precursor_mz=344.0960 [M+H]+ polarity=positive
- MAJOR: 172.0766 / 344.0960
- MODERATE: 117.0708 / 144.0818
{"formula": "C18H17NO4S", "rdbe": "11", "name": "4-[(3-methoxybenzenesulfonyl)methyl]-2-(4-methylphenyl)-1,3-oxazole", "smiles": "COc1cccc(S(=O)(=O)Cc2coc(-c3ccc(C)cc3)n2)c1", "instrument": "Bruker timsTOF Pro 2", "collision_energy": "20 eV", "ccs": "181.7"}
